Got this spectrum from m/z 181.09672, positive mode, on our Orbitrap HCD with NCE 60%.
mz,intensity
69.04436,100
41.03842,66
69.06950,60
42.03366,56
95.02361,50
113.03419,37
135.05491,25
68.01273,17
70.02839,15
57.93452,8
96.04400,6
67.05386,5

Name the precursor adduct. [M+H]+. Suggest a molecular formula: C9H12N2O2. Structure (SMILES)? O=C(O)c1cnn(C2CCCC2)c1.
